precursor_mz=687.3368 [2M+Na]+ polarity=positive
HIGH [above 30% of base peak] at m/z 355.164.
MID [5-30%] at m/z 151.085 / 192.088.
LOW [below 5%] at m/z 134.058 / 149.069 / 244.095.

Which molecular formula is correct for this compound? C18H24N2O4
Can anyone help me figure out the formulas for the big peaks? 355.164 C18H24N2NaO4+; 151.085 C6H12N2NaO+
Which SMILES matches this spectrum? CC1(C)Cc2cccc(OCC(=O)NC3CCCCNC3=O)c2O1
Instrument: Bruker timsTOF Pro 2
Collision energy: 60 eV
Collision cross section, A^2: 246.7
